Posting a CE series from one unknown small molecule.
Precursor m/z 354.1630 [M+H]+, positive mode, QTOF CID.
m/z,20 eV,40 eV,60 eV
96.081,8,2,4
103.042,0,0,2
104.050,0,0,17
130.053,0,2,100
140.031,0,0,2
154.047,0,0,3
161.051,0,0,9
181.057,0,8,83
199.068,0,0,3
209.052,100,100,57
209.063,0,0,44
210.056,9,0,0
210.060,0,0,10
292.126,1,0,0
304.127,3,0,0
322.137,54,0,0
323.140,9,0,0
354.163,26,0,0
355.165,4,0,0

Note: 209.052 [C10H7F2N2O+] is the top peak at low CE, replaced by 130.053 [C8H6N2+] once the energy is high.
Fragments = 322.137 C16H18F2N3O2+, 210.060 C10H8F2N2O+, 209.052 C10H7F2N2O+, 181.057 C9H7F2N2+, 130.053 C8H6N2+, 104.050 C7H6N+
Formula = C17H21F2N3O3
Smiles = COC1(CO)CCCN(C(=O)c2ccc3c(c2)nc(C(F)F)n3C)C1
